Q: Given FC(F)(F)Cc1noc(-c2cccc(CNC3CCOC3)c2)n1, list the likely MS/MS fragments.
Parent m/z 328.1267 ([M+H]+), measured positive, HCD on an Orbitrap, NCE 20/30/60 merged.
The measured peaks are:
- 86.060 = 39 C4H8NO+
- 89.038 = 39 C7H5+
- 90.046 = 430
- 117.057 = 35 C8H7N+
- 118.041 = 369
- 241.058 = 999 C11H8F3N2O+
- 300.096 = 46 C13H13F3N3O2+
- 328.127 = 346 C15H17F3N3O2+
